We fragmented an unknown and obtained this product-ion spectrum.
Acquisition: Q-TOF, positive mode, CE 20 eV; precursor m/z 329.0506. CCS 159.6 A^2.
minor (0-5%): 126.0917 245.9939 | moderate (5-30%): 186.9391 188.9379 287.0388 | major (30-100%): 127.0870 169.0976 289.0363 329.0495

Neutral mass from [M+H]+: 329.0506 - 1.0073 = 328.0433 Da.
Elemental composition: C13H17BrN2O3, +3.3 ppm, RDBE 6.
Fragment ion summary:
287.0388 C11H16BrN2O2+, loss of ketene (C2H2O)
186.9391 C6H4BrO2+, loss of C7H14N2O
169.0976 C8H13N2O2+, loss of C5H5BrO
127.0870 C6H11N2O+, loss of C7H7BrO2
Product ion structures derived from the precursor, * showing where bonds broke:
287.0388 *N1CCCN(C(=O)c2oc(Br)cc2C)CC1
186.9391 *C(=O)c1oc(Br)cc1C
169.0976 *C(=O)N1CCCN(C(C)=O)CC1
Structure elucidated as CC(=O)N1CCCN(C(=O)c2oc(Br)cc2C)CC1; its formula is C13H17BrN2O3.
